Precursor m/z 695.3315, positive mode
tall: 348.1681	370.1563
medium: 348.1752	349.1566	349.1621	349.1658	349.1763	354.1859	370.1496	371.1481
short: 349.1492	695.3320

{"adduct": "[2M+H]+", "formula": "C21H21N3O2", "precursor_ion": "C42H43N6O4+", "instrument": "Bruker timsTOF Pro 2", "collision_energy": "20 eV", "ccs": "264.9"}
